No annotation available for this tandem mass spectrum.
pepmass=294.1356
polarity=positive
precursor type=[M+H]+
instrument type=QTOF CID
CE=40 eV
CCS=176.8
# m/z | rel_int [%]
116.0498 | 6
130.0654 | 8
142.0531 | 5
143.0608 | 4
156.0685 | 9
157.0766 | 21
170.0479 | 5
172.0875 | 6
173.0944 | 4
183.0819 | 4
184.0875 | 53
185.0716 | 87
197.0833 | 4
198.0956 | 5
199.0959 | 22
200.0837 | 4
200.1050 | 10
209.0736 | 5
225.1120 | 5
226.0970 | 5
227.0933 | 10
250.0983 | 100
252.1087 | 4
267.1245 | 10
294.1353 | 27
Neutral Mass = 293.1277
Precursor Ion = C16H16N5O+
Fragments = 200.0837 C11H10N3O+; 185.0716 C11H9N2O+; 184.0875 C11H10N3+; 172.0875 C10H10N3+; 157.0766 C10H9N2+; 156.0685 C10H8N2+; 143.0608 C9H7N2+; 142.0531 C9H6N2+
Formula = C16H15N5O
Rdbe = 12
Groups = aniline nitrogen, benzene ring, pyrimidine
Smiles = c1cc(Oc2ccc(C)nn2)ccc1Nc1cc(C)ncn1
